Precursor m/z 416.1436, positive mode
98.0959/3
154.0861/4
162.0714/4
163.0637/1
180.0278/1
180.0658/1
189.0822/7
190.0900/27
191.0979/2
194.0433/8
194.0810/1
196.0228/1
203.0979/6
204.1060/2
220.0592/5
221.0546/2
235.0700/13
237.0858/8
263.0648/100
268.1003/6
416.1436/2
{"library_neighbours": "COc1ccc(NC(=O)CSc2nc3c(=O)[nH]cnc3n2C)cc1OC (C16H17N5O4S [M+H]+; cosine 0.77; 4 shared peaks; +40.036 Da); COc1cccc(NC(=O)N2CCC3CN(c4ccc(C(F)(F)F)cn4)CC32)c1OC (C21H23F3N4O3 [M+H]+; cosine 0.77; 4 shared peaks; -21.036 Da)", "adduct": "[M+H]+", "candidate_formulas": "C14H30N3O5PS2 (-0.3 ppm), C21H22FN3O3S (-0.6 ppm), C18H29ClF3NS2 (-4.5 ppm); 81 CHNOPSFCl formulas within 5 ppm", "formula": "C21H22FN3O3S", "smiles": "COc1ccc(NC(=O)CSC2=NC(C)(C)N=C2c2cccc(F)c2)cc1OC", "instrument": "Orbitrap ID-X", "collision_energy": "NCE 30"}
